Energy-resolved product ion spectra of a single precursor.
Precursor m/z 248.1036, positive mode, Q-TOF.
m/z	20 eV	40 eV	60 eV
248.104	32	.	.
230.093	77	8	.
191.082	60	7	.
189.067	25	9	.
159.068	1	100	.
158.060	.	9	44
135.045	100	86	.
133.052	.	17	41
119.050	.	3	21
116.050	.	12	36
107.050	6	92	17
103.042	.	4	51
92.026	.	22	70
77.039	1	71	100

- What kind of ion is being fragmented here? [M+H]+
- Assign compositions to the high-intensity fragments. 230.093 C12H12N3O2+; 191.082 C10H11N2O2+; 189.067 C10H9N2O2+; 107.050 C7H7O+; 92.026 C4H2N3+; 77.039 C6H5+
- What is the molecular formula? C12H13N3O3
- Give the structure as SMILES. CNC(=O)Cc1noc(-c2cccc(OC)c2)n1
- So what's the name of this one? 2-[5-(3-methoxyphenyl)-1,2,4-oxadiazol-3-yl]-N-methylacetamide
